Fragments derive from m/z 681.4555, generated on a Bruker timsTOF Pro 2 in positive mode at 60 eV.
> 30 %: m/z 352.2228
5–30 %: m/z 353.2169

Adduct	[2M+Na]+
Neutral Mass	329.2328
Formula	C17H27N7
Rdbe	8
